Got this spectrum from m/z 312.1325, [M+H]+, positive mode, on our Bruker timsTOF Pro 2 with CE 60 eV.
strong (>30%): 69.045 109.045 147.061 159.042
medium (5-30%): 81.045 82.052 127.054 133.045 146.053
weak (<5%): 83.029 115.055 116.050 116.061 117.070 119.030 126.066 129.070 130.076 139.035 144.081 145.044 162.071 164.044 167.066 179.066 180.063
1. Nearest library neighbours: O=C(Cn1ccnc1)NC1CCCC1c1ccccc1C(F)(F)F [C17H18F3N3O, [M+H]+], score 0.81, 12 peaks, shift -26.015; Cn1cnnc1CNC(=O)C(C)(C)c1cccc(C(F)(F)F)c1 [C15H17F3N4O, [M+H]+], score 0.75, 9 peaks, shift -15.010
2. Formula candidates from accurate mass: C12H26ClN3S2 (-1.4 ppm), C12H17F4N3O2 (-1.5 ppm), C15H16F3N3O (+2.2 ppm), C17H17N3O3 (-5.7 ppm), C15H22ClN3S (+9.4 ppm); 36 CHNOPSFCl formulas within 10 ppm
3. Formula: C15H16F3N3O
4. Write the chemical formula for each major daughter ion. 159.042 C8H6F3+, 147.061 C10H8F+, 144.081 C10H10N+, 119.030 C8H4F+, 109.045 C7H6F+, 82.052 C4H6N2+, 81.045 C4H5N2+, 69.045 C3H5N2+
5. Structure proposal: CC(Cc1ccccc1C(F)(F)F)NC(=O)Cn1ccnc1
